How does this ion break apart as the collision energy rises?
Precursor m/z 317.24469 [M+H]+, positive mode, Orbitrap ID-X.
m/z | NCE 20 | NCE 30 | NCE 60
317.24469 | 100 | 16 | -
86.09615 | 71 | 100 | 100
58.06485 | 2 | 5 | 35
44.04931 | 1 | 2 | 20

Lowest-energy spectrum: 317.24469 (C17H29N6+) on top. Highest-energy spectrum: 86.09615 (C5H12N+) on top.
Question: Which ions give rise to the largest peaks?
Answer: 86.09615 C5H12N+, 58.06485 C3H8N+, 44.04931 C2H6N+
Question: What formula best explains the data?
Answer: C17H28N6
Question: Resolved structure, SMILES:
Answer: CCCN(C)Cc1nc2nc(C)cc(N3CCCCCC3)n2n1
Question: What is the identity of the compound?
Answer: {[7-(AZEPAN-1-YL)-5-METHYL-[1,2,4]TRIAZOLO[1,5-A]PYRIMIDIN-2-YL]METHYL}(METHYL)PROPYLAMINE
